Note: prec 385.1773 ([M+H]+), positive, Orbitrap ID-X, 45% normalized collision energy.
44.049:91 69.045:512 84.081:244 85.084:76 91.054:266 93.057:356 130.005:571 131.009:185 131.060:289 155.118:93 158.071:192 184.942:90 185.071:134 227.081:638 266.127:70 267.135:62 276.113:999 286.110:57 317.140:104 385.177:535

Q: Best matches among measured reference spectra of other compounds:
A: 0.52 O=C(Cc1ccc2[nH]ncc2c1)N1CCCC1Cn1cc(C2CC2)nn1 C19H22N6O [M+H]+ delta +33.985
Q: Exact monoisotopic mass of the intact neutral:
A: 384.1699
Q: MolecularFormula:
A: C22H20N6O
Q: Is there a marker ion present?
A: 91.054 = benzyl/tropylium
Q: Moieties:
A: amide, aniline nitrogen, benzene ring, imidazole, pyrimidine
Q: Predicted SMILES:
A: Cc1nc(Nc2ccc(NC(=O)Cc3ccccc3)cc2)cc(-n2ccnc2)n1
